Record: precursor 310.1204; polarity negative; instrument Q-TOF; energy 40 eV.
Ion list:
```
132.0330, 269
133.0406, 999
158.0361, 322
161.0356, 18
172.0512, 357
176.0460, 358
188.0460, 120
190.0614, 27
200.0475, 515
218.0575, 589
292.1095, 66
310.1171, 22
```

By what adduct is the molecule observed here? [M-H]-. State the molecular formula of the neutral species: C17H17N3O3. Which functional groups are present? amide, alcohol, benzene ring, imidazole. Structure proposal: O=C(NCC(O)Cc1ccccc1)c1ccc2[nH]c(=O)[nH]c2c1. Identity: N-(2-hydroxy-3-phenylpropyl)-2-oxo-2,3-dihydro-1H-1,3-benzodiazole-5-carboxamide.
